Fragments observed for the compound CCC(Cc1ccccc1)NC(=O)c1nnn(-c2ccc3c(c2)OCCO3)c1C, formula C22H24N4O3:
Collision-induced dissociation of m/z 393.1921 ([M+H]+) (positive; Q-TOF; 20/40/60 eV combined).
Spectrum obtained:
91.0548 100 C7H7+
119.0390 7
132.0456 8
134.0610 19
160.0404 44
162.0561 15
163.0762 6
175.0637 17
176.0712 18
188.0355 22
188.0714 36
190.0871 89
216.0665 77
218.0823 8
233.0927 21
244.0725 29 C12H10N3O3+
261.0988 83 C12H13N4O3+
262.0960 15
365.1867 13
393.1920 62 C22H25N4O3+
